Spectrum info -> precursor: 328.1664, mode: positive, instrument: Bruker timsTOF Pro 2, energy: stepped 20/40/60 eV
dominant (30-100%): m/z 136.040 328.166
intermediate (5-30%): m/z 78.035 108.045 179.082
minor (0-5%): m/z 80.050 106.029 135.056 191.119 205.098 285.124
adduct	[M+H]+
precursor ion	C18H22N3O3+
formula	C18H21N3O3
smiles	C1CN(C(=O)c2cccn(C)c2=O)CCN1c1ccccc1OC
